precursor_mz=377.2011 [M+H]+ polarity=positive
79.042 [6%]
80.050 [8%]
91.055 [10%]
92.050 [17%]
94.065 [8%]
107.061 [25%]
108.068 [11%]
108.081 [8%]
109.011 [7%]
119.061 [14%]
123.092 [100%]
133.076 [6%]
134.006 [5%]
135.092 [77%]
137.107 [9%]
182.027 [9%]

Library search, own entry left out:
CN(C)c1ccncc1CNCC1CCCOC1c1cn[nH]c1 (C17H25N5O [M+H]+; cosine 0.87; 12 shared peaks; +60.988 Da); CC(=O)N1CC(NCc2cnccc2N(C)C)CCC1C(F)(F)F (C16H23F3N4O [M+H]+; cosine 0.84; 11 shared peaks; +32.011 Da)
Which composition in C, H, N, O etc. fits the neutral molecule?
C19H28N4O2S
Ion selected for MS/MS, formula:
C19H29N4O2S+
Give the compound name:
N-tert-butyl-2-[({[4-(dimethylamino)pyridin-3-yl]methyl}amino)methyl]benzene-1-sulfonamide
Annotation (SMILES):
CN(C)c1ccncc1CNCc1ccccc1S(=O)(=O)NC(C)(C)C
Which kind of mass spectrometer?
Bruker timsTOF Pro 2
Which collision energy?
60 eV
CCS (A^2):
187.1
